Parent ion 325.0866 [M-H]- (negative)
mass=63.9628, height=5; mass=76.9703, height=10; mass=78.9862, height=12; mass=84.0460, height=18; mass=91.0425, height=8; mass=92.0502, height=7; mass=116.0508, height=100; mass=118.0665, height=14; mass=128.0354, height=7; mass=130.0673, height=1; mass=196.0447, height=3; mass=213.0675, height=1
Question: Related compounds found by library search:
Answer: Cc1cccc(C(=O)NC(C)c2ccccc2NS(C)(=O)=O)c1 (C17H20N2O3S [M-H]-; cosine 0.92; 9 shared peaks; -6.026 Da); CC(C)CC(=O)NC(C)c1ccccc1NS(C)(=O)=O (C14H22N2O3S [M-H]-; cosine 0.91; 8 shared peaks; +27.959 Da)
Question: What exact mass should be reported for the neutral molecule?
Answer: 326.0936
Question: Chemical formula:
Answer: C14H18N2O5S
Question: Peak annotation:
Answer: 118.0665 C8H8N-, 116.0508 C8H6N-, 84.0460 C4H6NO-, 78.9862 CH3O2S-, 76.9703 CHO2S-
Question: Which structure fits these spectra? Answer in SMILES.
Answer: CC(NC(=O)C1CC1C(=O)O)c1ccccc1NS(C)(=O)=O
Question: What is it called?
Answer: 2-{[1-(2-methanesulfonamidophenyl)ethyl]carbamoyl}cyclopropane-1-carboxylic acid
Question: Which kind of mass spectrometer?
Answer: Bruker timsTOF Pro 2
Question: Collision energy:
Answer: 60 eV
Question: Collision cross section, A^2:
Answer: 169.1
